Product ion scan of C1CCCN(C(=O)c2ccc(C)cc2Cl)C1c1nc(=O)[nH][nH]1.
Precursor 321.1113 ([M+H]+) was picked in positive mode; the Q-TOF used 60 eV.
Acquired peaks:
89.0389 : 40 [C7H5+], 98.9999 : 17, 125.0156 : 100 [C7H6Cl+], 153.0105 : 45 [C8H6ClO+]
